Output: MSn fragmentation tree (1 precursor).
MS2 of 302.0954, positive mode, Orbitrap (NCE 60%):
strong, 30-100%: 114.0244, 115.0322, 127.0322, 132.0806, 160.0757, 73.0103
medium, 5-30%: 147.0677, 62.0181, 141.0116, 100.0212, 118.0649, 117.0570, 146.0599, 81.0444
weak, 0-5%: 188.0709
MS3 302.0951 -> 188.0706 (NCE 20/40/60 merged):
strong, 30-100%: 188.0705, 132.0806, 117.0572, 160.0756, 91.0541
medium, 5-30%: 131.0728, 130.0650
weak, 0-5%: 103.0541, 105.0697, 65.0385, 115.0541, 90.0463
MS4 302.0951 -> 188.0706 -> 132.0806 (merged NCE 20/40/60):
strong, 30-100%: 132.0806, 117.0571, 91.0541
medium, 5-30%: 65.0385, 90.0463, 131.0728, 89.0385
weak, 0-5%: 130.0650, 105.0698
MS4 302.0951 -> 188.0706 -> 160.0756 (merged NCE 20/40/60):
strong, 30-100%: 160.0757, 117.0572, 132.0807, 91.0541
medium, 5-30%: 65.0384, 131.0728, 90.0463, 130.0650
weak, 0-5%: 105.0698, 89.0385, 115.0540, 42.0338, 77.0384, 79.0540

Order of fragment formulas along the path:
C15H16N3O2S+ -(C4H6N2S)-> C11H10NO2+ -(C2O2)-> C9H10N+
C15H16N3O2S+ -(C4H6N2S)-> C11H10NO2+ -(CO)-> C10H10NO+
Which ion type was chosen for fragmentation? [M+H]+. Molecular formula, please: C15H15N3O2S. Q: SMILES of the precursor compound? Cc1cnc(NC(=O)COc2cccc3c2ccn3C)s1.
